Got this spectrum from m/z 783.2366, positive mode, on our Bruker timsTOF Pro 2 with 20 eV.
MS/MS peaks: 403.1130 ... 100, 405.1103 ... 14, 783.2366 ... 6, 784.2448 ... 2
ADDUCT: [2M+Na]+
FORMULA: C18H24N2O3S2
